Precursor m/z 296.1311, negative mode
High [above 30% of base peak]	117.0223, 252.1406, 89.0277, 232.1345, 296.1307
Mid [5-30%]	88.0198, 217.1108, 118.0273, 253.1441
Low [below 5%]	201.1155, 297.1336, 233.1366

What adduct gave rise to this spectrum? [M-H]-
Q: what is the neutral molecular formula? C15H20FNO4
What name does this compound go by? 3-fluoro-4-[(2-methoxy-3,3-dimethylbutyl)carbamoyl]benzoic acid
Give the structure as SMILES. COC(CNC(=O)c1ccc(C(=O)O)cc1F)C(C)(C)C
Instrument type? Bruker timsTOF Pro 2
Which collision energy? 20/40/60 eV combined
CCS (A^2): 180.9
